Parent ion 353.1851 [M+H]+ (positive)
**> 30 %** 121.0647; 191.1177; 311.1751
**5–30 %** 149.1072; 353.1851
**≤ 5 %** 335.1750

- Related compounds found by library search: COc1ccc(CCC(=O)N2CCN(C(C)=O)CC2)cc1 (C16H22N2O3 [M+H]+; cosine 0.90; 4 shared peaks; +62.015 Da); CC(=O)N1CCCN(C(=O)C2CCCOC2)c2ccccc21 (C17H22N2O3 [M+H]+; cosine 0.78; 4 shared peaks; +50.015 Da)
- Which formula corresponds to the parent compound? C21H24N2O3
- What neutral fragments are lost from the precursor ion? H2O (water) to 335.1750; C2H2O (ketene) to 311.1751
- Hallmark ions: 121.0647 = methoxybenzyl
- Annotated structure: c1c(NC(=O)CCc2ccc(OC)cc2)ccc2c1N(C(C)=O)CCC2
- MS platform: Orbitrap ID-X
- CE: 30% (normalized)
